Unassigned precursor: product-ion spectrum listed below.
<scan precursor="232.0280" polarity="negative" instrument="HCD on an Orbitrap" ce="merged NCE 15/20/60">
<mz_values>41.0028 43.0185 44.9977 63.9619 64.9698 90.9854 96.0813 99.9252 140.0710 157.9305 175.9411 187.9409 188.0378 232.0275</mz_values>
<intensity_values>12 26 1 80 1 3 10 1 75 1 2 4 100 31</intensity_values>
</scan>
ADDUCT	[M-H]-
PRECURSOR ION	C8H10NO5S-
FRAGMENTS	188.0378 C7H10NO3S-; 140.0710 C7H10NO2-; 96.0813 C6H10N-; 90.9854 C2H3O2S-; 63.9619 O2S-; 43.0185 C2H3O-; 41.0028 C2HO-
NEUTRAL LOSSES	CO2 (carbon dioxide) to 188.0378
FORMULA	C8H11NO5S
SMILES	CC1(C)C(C(=O)O)N2C(=O)CC2S1(=O)=O
NAME	Sulbactam
